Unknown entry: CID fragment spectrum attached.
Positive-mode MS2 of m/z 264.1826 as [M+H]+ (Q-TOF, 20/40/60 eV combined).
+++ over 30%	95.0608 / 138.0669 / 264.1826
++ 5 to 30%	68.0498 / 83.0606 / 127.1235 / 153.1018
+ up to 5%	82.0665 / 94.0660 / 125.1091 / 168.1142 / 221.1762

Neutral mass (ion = [M+H]+): 264.1826 - 1.0073 = 263.1753 Da.
Filtering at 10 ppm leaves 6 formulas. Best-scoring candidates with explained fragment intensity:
C10H22FN5O2 -1.6 ppm, 27%
C13H21N5O +2.7 ppm, 100%
C11H26N3O2P -3.6 ppm, 25%
C12H26ClN3O -4.2 ppm, 9%
C12H25NO5 +7.8 ppm, 1%
With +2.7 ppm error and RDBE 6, C13H21N5O fits the fragments better than the alternatives.
Which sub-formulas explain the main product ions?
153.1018 C8H13N2O+, loss of C5H9N3
138.0669 C6H8N3O+, loss of C7H14N2
127.1235 C7H15N2+, loss of C6H7N3O
125.1091 C7H13N2+, loss of C6H9N3O
95.0608 C5H7N2+, loss of C8H15N3O
83.0606 C4H7N2+, loss of C9H15N3O
68.0498 C4H6N+, loss of C9H16N4O
Fragment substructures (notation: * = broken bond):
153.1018 *C(=O)N1CC2CN(C)CC2C1
138.0669 *C(=O)NCc1cncn1C
127.1235 *N1CC2CN(C)CC2C1
125.1091 *N1CC2CN(C)CC2C1
Confirmed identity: (3aR,6aS)-5-methyl-N-[(1-methyl-1H-imidazol-5-yl)methyl]-octahydropyrrolo[3,4-c]pyrrole-2-carboxamide, C13H21N5O, CN1CC2CN(C(=O)NCc3cncn3C)CC2C1
